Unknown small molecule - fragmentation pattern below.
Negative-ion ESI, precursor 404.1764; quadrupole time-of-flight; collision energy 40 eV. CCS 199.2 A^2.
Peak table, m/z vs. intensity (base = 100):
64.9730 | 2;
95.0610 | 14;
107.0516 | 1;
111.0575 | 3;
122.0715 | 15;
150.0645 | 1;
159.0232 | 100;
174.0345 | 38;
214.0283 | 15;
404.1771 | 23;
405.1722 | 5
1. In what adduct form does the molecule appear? [M-H]-
2. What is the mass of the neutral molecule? 405.1835
3. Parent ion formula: C19H26N5O3S-
4. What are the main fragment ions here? 214.0283 C7H8N3O3S-; 174.0345 C5H8N3O2S-; 159.0232 C5H7N2O2S-
5. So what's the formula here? C19H27N5O3S
6. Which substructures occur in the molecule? amide, tertiary amine, sulfonamide, benzene ring, piperidine, imidazole
7. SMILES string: Cc1nc(S(=O)(=O)NCC(=O)NC2CCCN(Cc3ccccc3)C2)cn1C
8. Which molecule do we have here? N-(1-benzylpiperidin-3-yl)-2-(1,2-dimethyl-1H-imidazole-4-sulfonamido)acetamide
